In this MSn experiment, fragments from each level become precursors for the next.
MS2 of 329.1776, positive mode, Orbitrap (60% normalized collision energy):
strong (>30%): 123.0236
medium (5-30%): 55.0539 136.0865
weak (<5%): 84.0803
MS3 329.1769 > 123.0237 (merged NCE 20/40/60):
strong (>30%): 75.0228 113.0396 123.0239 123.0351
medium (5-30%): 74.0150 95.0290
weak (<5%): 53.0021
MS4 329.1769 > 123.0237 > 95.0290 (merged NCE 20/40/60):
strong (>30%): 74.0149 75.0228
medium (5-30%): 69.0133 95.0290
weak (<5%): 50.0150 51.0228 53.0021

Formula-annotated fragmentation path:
C18H22FN4O+ -(C11H18N4)-> C7H4FO+ -(CO)-> C6H4F+
{"adduct": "[M+H]+", "formula": "C18H21FN4O", "smiles": "c1(C2CCCCN2C(=O)c2ccccc2F)nncn1CC1CC1", "name": "2-[4-(CYCLOPROPYLMETHYL)-4H-1,2,4-TRIAZOL-3-YL]-1-(2-FLUOROBENZOYL)PIPERIDINE"}
